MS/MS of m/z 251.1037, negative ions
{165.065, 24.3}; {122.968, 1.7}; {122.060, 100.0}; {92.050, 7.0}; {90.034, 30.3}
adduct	[M-H]-
formula	C12H16N2O4
fragments	165.065 C8H9N2O2-; 122.060 C7H8NO-; 92.050 C6H6N-; 90.034 C6H4N-
groups	carboxylic acid; amide; methoxy; pyridine
smiles	c1ncc(C(=O)NCC(C)C(=O)O)cc1COC
instrument	Bruker timsTOF Pro 2
collision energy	40 eV
ccs	171.8
